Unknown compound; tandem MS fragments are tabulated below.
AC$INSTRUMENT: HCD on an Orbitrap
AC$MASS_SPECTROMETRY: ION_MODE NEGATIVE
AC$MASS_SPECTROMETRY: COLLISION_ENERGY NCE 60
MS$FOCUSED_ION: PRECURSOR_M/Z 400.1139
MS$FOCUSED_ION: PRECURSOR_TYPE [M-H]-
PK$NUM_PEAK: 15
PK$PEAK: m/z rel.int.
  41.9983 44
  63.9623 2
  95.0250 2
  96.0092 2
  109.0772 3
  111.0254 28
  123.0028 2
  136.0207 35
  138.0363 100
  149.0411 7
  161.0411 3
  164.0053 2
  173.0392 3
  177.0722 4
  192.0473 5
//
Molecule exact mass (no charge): 401.1209
Assign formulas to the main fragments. 138.0363 C7H5FNO-, 136.0207 C7H3FNO-, 41.9983 CNO-
What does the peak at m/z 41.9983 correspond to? CNO-
Loss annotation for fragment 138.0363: C13H14N2O2S
Elemental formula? C20H20FN3O3S
Any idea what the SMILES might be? C1(C)(C)CC(NC(=O)CCc2nc(-c3cccs3)no2)c2ccc(F)cc2O1
